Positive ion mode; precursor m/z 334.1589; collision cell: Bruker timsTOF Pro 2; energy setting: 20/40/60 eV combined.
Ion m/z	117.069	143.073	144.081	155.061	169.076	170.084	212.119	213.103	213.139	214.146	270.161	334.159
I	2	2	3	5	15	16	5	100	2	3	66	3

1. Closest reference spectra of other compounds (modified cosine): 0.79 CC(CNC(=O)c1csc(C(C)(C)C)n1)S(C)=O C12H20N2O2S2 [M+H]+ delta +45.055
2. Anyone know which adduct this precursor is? [M+H]+
3. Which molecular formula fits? C17H23N3O2S
4. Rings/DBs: 8
5. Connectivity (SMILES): Cc1cc(C)cc(-n2nc(C(=O)NCC(C)S(C)=O)cc2C)c1
6. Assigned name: 1-(3,5-dimethylphenyl)-N-(2-methanesulfinylpropyl)-5-methyl-1H-pyrazole-3-carboxamide
